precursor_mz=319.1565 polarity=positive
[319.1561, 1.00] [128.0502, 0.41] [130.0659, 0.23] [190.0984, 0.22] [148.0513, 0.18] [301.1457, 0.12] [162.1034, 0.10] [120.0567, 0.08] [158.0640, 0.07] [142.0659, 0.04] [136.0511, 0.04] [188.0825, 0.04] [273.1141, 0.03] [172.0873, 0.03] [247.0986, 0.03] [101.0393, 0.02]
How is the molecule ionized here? [M+H]+. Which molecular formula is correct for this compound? C19H18N4O. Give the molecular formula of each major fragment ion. 190.0984 C10H12N3O+; 130.0659 C9H8N+; 128.0502 C9H6N+. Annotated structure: O=C(Nc1cccnc1N1CCCC1)c1ccc2ccccc2n1. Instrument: Bruker timsTOF Pro 2. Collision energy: stepped 20/40/60 eV. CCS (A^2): 177.1.
